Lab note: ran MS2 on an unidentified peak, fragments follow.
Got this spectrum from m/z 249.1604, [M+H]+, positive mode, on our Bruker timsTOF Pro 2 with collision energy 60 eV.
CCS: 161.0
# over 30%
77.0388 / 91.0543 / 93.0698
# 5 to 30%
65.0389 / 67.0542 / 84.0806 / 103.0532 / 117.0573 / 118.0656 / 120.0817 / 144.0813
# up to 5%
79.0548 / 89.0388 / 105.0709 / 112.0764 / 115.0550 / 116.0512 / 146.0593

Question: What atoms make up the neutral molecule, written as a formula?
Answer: C14H20N2O2
Question: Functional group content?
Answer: amide; alcohol; primary amine; benzene ring
Question: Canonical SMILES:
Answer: c1ccc(CO)c(CNC(=O)C2CCC(N)C2)c1
